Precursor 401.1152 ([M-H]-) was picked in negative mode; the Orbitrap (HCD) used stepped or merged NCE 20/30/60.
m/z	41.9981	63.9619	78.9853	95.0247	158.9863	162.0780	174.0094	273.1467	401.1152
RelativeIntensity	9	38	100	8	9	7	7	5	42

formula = C18H21F3N2O3S
fragments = 158.9863 C4H3N2O3S-, 78.9853 CH3O2S-, 63.9619 O2S-
groups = sulfone; benzene ring; trifluoromethyl
smiles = CC(c1nc(C2(c3cccc(C(F)(F)F)c3)CCCCC2)no1)S(C)(=O)=O
